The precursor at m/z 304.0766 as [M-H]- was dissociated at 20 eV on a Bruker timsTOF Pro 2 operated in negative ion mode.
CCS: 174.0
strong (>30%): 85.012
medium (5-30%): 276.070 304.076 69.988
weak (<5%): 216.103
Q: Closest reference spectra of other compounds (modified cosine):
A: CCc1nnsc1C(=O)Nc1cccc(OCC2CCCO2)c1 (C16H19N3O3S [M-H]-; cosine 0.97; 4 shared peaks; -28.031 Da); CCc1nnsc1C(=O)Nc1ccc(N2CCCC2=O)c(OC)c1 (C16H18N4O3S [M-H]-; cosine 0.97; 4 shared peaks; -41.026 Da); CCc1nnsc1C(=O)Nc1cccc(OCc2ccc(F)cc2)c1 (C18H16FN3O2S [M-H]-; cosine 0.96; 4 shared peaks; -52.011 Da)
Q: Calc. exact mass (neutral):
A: 305.0834
Q: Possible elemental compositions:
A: C14H15N3O3S (+1.5 ppm), C10H19F3NO2PS (+4.1 ppm), C13H18Cl2FN3 (-7.6 ppm); 53 CHNOPSFCl formulas within 10 ppm
Q: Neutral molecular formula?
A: C14H15N3O3S
Q: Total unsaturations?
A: 9
Q: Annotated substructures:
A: amide; benzene ring
Q: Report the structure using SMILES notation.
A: CCc1nnsc1C(=O)Nc1ccc2c(c1)OCCCO2
